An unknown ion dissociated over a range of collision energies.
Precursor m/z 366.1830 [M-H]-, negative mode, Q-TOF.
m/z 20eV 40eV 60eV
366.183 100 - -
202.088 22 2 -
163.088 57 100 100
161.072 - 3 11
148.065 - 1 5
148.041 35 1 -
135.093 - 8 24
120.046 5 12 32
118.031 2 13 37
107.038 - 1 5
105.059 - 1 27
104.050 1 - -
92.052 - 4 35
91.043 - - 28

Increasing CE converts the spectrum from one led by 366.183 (C21H24N3O3-) to one led by 163.088 (C9H11N2O-).
FRAGMENTS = 202.088 C12H12NO2-; 163.088 C9H11N2O-; 161.072 C9H9N2O-; 148.041 C8H6NO2-; 135.093 C8H11N2-; 120.046 C7H6NO-; 118.031 C7H4NO-; 105.059 C7H7N-
FORMULA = C21H25N3O3
SMILES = CCC1CN(CC(=O)Nc2cccc(C(=O)N(C)C)c2)c2ccccc2O1
